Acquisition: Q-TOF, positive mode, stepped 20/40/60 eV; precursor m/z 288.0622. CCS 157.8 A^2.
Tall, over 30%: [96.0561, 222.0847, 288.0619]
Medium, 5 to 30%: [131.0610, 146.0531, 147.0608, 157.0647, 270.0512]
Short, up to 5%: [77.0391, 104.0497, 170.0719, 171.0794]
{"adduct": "[M+H]+", "neutral_mass": "287.0540", "neutral_losses": "H2O (water) to 270.0512", "formula": "C11H11F2N3O2S", "groups": "aniline nitrogen; sulfonamide; benzene ring; pyrazole", "name": "N-[1-(2,2-difluoroethyl)-1H-pyrazol-3-yl]benzenesulfonamide", "smiles": "O=S(=O)(Nc1ccn(CC(F)F)n1)c1ccccc1"}
